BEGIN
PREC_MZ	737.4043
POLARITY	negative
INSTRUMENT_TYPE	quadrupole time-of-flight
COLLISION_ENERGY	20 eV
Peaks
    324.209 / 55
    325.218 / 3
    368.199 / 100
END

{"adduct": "[2M-H]-", "formula": "C21H27N3O3", "smiles": "CCC(CC)n1nccc1C(=O)N1CCC(C(=O)O)(c2ccccc2)CC1"}
